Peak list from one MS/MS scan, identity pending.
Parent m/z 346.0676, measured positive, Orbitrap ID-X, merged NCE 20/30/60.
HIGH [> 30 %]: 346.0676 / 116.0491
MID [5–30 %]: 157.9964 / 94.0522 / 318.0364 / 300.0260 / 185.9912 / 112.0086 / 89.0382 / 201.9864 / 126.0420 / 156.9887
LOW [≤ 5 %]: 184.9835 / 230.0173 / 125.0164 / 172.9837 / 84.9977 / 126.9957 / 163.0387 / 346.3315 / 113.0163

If [M+H]+ is correct, the neutral compound is 346.0676 - 1.0073 = 345.0603 Da.
For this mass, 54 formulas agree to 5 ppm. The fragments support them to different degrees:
C12H11F3N5O2P +0.2 ppm, 97%
C13H11ClF3N5O -0.3 ppm, 95%
C16H15N3O2S2 -0.7 ppm, 99%
C11H16ClN7S2 +1.8 ppm, 93%
C9H12F4N5O3P -3.1 ppm, 99%
Tied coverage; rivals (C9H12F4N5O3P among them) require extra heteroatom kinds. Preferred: C16H15N3O2S2, -0.7 ppm, RDBE 11.
Subformula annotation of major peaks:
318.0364 C14H12N3O2S2+, loss of ethylene (C2H4)
300.0260 C14H10N3OS2+, loss of ethanol (C2H6O)
185.9912 C6H6N2OS2+, loss of C10H10NO
157.9964 C5H6N2S2+, loss of C11H10NO2
116.0491 C8H6N+, loss of C8H10N2O2S2
The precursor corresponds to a C16H15N3O2S2 species with structure CCOC(=O)c1cnc(SC)nc1SCc1ccc(C#N)cc1.
